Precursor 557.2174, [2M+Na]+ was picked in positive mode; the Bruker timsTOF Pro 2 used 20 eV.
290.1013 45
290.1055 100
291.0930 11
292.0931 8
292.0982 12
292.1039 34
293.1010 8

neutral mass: 267.1138
formula: C13H18ClN3O
